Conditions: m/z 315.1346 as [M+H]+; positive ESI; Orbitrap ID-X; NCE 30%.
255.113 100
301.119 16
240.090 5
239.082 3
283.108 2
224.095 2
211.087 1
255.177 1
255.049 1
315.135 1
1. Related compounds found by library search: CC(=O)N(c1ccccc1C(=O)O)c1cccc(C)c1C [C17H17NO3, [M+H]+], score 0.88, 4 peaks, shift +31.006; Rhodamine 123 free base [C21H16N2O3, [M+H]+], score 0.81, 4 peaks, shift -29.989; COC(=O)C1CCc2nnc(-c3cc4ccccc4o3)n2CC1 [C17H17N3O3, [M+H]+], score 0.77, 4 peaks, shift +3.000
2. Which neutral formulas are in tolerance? C10H24ClN4O3P (-0.4 ppm), C17H18N2O4 (+2.1 ppm), C14H25ClF2OS (-3.0 ppm); 22 CHNOPSFCl formulas within 5 ppm
3. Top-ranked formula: C17H18N2O4
4. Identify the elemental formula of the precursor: C17H19N2O4+
5. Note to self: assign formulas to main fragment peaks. 301.119 C16H17N2O4+, 255.113 C15H15N2O2+, 240.090 C14H12N2O2+
6. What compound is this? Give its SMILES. CCc1c(C(=O)OC)ncc2[nH]c3cc(OC)c(OC)cc3c12
7. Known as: DMCM
